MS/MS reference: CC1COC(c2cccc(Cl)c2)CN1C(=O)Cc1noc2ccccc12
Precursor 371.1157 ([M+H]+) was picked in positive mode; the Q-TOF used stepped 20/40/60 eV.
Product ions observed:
(118.066,9)
(119.073,14)
(132.045,35)
(154.043,33)
(159.056,9)
(160.041,10)
(194.074,22)
(212.085,32)
(217.098,24)
(353.106,22)
(371.117,100)
Collision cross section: 177.8
